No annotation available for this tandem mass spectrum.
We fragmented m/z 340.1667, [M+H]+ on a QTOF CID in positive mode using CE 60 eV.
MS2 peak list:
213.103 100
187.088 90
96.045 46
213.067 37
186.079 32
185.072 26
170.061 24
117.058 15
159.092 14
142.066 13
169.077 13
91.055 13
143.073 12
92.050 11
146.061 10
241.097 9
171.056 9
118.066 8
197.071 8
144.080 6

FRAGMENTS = 213.103 C13H13N2O+, 187.088 C11H11N2O+, 96.045 C5H6NO+
FORMULA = C19H21N3O3
RDBE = 11
GROUPS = amide, benzene ring, pyridine
SMILES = N(C(=O)C(C)NC(=O)C1CCC1)c1cccc(Oc2ccncc2)c1
